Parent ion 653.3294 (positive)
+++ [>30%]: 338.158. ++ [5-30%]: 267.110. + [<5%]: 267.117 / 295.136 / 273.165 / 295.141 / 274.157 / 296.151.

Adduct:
[2M+Na]+
Q: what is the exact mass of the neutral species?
315.1695
So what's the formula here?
C16H21N5O2
Key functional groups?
amide, benzene ring
Compound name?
2-(cyclopentyloxy)-N-[3-(1-ethyl-1H-1,2,3,4-tetrazol-5-yl)phenyl]acetamide
Candidate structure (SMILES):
CCn1nnnc1-c1cccc(NC(=O)COC2CCCC2)c1
Instrument:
Bruker timsTOF Pro 2
Energy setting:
60 eV
CCS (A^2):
267.6
